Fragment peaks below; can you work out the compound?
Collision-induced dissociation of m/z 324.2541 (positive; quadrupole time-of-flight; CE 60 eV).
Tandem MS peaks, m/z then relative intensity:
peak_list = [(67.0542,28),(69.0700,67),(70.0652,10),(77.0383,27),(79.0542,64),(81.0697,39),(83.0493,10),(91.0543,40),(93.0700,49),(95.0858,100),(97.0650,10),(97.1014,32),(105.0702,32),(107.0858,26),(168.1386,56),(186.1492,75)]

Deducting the [M+H]+ adduct from the precursor gives 324.2541 - 1.0073 = 323.2468 Da.
10 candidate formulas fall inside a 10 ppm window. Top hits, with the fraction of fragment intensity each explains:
C19H33NO3 +2.4 ppm, 96%
C17H30FN5 -5.3 ppm, 77%
C12H30FN7O2 +7.2 ppm, 32%
The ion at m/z 186.1492 discriminates the candidates: C19H33NO3 gives C10H20NO2+, while C17H30FN5 offers no subformula.
C19H33NO3 (+2.4 ppm, RDBE 4) gives the best fit to the product ions.
Interpretation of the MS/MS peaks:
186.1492 C10H20NO2+, loss of C9H14O
168.1386 C10H18NO+, loss of C9H16O2
97.1014 C7H13+, loss of C12H21NO3
95.0858 C7H11+, loss of C12H23NO3
93.0700 C7H9+, loss of C12H25NO3
91.0543 C7H7+, loss of C12H27NO3
81.0697 C6H9+, loss of C13H25NO3
79.0542 C6H7+, loss of C13H27NO3
69.0700 C5H9+, loss of C14H25NO3
Matched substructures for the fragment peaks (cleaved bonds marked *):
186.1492 *N1CC2(CCOCC2)CCC1CO
97.1014 *C1CCCCC1C
95.0858 *C1CCCCC1C
93.0700 *CC1CCCCC1*
The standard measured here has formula C19H33NO3 and structure CC1CCCCC1CC(=O)N1CC2(CCOCC2)CCC1CO.
Exact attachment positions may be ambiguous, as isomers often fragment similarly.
